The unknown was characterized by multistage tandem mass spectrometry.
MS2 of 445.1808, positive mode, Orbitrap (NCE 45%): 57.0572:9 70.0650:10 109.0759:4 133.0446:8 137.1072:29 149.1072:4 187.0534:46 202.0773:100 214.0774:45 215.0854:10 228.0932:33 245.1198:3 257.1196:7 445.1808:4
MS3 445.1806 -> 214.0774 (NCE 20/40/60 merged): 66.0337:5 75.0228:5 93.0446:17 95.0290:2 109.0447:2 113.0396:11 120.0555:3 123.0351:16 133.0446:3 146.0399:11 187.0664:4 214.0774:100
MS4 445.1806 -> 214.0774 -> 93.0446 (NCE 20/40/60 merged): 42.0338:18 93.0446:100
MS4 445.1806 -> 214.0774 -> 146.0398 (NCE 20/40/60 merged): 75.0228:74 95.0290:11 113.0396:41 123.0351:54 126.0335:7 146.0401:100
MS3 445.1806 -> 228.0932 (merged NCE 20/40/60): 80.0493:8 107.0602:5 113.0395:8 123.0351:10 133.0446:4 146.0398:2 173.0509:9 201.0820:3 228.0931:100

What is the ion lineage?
C21H26FN6O2S+ -(C9H17N3O2S)-> C12H9FN3+ -(C7H4FN)-> C5H5N2+
C21H26FN6O2S+ -(C8H15N3O2S)-> C13H11FN3+
Which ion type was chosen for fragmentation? [M+H]+. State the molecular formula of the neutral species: C21H25FN6O2S. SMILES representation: CCn1nc(C)c(S(=O)(=O)N(C)C2CN(c3ccc(-c4ccc(F)cc4)nn3)C2)c1C.
